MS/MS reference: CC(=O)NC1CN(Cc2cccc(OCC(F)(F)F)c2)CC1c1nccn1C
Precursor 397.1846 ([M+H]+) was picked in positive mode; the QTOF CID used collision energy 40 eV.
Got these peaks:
# m/z | rel. int.
121.0767 | 100
189.0527 | 39
180.1138 | 9
135.0921 | 8
338.1488 | 6
109.0768 | 5
256.0951 | 4
83.0612 | 4
